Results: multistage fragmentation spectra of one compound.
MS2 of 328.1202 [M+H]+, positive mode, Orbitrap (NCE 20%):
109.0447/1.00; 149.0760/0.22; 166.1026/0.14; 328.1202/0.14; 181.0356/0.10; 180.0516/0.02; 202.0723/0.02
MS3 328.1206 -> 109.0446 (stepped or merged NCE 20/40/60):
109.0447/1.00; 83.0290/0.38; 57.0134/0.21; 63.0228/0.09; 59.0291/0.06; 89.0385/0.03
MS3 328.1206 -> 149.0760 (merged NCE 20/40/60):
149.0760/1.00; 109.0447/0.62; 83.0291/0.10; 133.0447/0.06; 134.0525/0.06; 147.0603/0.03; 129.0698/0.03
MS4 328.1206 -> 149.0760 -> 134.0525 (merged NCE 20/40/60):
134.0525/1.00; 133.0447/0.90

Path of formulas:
C16H15FN5O2+ -(C9H9N5O2)-> C7H6F+
C16H15FN5O2+ -(C6H5N5O2)-> C10H10F+ -(CH3)-> C9H7F+
Neutral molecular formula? C16H14FN5O2. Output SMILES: [nH]1nc2c(=O)[nH]cnc2c1C(=O)N(Cc1ccccc1F)C1CC1.
